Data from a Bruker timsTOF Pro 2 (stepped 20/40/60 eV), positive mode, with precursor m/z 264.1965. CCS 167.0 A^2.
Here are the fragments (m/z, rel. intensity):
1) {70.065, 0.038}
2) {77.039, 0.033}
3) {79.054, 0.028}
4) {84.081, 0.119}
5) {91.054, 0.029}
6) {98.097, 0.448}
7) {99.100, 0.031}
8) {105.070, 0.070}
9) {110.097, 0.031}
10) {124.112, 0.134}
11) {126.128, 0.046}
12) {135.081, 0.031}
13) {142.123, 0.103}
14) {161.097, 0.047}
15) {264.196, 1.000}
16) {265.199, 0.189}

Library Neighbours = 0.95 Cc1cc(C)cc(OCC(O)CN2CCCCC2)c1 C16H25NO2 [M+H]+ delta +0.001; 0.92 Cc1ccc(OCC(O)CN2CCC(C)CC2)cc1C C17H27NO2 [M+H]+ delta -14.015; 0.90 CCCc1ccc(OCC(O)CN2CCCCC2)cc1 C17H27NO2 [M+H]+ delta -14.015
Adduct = [M+H]+
Candidate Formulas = C9H25N7S (0.0 ppm), C16H25NO2 (+2.6 ppm), C11H26ClN5 (+5.9 ppm); 5 CHNOPSFCl formulas within 10 ppm
Formula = C16H25NO2
Fragments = 161.097 C11H13O+; 142.123 C8H16NO+; 126.128 C8H16N+; 124.112 C8H14N+; 105.070 C8H9+; 98.097 C6H12N+; 84.081 C5H10N+; 70.065 C4H8N+
Diagnostic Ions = 84.081 = tetrahydropyridinium (piperidine type); 77.039 = phenyl
Smiles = c1(OCC(O)CN2CCCCC2)ccc(C)c(C)c1
